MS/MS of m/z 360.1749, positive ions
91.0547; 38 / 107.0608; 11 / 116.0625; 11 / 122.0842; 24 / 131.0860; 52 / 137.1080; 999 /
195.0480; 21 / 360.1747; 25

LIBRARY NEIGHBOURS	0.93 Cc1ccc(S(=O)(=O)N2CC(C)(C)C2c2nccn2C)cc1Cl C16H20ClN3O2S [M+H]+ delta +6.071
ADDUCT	[M+H]+
FORMULA	C19H25N3O2S
PRECURSOR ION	C19H26N3O2S+
DIAGNOSTIC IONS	91.0547 = benzyl/tropylium
NAME	2-[3,3-dimethyl-1-(5,6,7,8-tetrahydronaphthalene-2-sulfonyl)azetidin-2-yl]-1-methyl-1H-imidazole
SMILES	C1CCc2ccc(S(=O)(=O)N3CC(C)(C)C3c3nccn3C)cc2C1
INSTRUMENT	Bruker timsTOF Pro 2
COLLISION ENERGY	stepped 20/40/60 eV
CCS	186.5
